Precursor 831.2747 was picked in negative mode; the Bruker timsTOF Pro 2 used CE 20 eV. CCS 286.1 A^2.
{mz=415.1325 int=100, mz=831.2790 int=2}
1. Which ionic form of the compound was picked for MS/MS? [2M-H]-
2. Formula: C21H24N2O5S
